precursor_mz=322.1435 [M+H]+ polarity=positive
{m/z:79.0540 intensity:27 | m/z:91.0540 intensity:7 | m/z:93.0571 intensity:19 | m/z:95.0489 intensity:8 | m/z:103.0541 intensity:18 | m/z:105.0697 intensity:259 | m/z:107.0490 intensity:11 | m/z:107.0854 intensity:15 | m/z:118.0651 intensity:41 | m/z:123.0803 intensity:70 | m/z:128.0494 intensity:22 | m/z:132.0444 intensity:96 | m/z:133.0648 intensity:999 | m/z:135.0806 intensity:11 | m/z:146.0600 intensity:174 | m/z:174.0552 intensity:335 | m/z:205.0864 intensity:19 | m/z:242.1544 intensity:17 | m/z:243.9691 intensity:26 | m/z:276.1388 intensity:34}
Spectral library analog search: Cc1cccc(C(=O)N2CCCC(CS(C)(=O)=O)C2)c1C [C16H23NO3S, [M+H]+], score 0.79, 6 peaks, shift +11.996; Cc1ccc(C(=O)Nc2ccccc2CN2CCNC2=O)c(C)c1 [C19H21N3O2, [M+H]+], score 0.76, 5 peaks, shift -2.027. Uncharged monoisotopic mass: 321.1365. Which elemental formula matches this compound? C20H19NO3. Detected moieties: carboxylic acid; ketone; benzene ring; indole. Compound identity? Auxinole. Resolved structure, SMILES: Cc1ccc(C(=O)CC(C(=O)O)c2c[nH]c3ccccc23)c(C)c1. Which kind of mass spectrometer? Orbitrap ID-X. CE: stepped or merged NCE 15/20/60.
